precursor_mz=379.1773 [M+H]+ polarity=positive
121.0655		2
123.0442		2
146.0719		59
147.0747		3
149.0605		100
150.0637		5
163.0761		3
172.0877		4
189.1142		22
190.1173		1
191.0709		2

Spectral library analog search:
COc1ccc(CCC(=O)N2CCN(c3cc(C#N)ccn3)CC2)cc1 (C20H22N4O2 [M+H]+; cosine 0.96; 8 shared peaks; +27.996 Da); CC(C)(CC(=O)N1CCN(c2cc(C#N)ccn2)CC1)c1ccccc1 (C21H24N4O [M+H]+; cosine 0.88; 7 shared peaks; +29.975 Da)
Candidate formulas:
C15H28Cl2N6O (-0.4 ppm), C21H22N4O3 (+2.2 ppm), C15H23N8O2P (+4.9 ppm), C18H23F5N2O (-8.0 ppm); 88 CHNOPSFCl formulas within 10 ppm
What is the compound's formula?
C21H22N4O3
Any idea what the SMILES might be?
N#Cc1ccnc(N2CCN(C(=O)CCc3ccc4c(c3)OCCO4)CC2)c1
Identified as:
2-{4-[3-(2,3-dihydro-1,4-benzodioxin-6-yl)propanoyl]piperazin-1-yl}pyridine-4-carbonitrile
Instrument:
Bruker timsTOF Pro 2
Which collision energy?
40 eV
CCS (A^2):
184.9
